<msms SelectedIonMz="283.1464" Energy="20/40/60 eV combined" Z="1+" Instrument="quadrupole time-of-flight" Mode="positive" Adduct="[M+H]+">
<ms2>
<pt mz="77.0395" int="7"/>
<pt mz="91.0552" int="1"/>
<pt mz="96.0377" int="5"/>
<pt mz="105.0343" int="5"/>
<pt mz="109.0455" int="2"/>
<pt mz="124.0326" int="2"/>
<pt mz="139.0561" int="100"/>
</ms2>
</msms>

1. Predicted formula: C14H19FN2O3
2. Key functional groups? amide; methoxy; tertiary amine; benzene ring; morpholine; aryl fluoride
3. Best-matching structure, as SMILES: COc1ccc(CN2CCOC(C)C2C(N)=O)cc1F
